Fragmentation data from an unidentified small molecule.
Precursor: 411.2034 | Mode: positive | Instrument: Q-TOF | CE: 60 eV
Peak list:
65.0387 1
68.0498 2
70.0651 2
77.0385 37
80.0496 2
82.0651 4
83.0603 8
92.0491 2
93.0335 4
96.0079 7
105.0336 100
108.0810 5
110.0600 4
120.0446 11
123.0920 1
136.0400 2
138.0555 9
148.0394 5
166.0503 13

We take [M+H]+, so the intact neutral weighs 411.2034 - 1.0073 = 410.1961 Da.
Candidates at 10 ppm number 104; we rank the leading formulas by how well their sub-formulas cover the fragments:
C15H26N10O2S +0.1 ppm, 100%
C19H27FN4O5 -1.0 ppm, 100%
C22H26N4O4 +1.8 ppm, 100%
Candidate C22H26N4O4 preferred (+1.8 ppm, RDBE 12); candidates such as C15H26N10O2S achieve the same coverage only with more heteroatom kinds.
Formulas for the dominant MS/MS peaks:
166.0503 C8H8NO3+, loss of C14H19N3O
138.0555 C7H8NO2+, loss of C15H19N3O2
120.0446 C7H6NO+, loss of C15H21N3O3
105.0336 C7H5O+, loss of C15H22N4O3; benzoyl
96.0079 C4H2NO2+, loss of C18H25N3O2
83.0603 C4H7N2+, loss of C18H20N2O4
77.0385 C6H5+, loss of C16H22N4O4; phenyl
Substructures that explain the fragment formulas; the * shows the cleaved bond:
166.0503 *C(=O)c1ncoc1C1CCCO1
138.0555 *c1ncoc1C1CCCO1
120.0446 *N(*)C(=O)c1ccccc1
105.0336 *C(=O)c1ccccc1
Answer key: N-({4-benzoyl-1,4-diazabicyclo[3.2.1]octan-2-yl}methyl)-5-(oxolan-2-yl)-1,3-oxazole-4-carboxamide (C22H26N4O4); SMILES O=C(NCC1CN(C(=O)c2ccccc2)C2CCN1C2)c1ncoc1C1CCCO1
